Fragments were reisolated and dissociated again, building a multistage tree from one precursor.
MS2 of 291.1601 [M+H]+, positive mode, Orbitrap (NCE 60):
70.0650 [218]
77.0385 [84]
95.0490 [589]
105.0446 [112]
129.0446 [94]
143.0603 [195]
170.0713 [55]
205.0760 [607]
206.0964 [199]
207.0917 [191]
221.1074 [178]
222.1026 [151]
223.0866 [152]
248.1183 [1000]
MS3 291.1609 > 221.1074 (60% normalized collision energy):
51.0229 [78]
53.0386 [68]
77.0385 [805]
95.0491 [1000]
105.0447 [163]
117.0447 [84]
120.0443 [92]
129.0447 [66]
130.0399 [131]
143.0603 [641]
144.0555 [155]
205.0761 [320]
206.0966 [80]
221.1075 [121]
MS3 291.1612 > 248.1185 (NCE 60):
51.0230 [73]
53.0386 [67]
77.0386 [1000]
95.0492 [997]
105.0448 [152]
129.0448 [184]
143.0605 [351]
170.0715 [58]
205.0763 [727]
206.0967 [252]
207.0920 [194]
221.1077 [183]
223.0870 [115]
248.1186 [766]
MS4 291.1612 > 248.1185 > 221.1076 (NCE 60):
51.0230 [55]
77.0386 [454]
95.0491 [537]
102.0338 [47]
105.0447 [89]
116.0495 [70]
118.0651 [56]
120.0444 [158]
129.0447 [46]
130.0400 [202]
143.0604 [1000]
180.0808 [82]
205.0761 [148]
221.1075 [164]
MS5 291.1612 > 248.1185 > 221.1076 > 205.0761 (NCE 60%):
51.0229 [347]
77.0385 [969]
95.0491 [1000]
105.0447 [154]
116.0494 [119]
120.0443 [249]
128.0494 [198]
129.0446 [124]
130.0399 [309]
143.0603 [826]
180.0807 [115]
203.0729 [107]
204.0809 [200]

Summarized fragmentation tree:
C18H19N4+ -(C2H5N)-> C16H14N3+ -(CHN)-> C15H13N2+ -(CH4)-> C14H9N2+
Formula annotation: C18H18N4
Structure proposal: c1ccc(-c2nc(N3CCNCC3)nc3ccccc23)cc1
Common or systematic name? 4-phenyl-2-(piperazin-1-yl)quinazoline
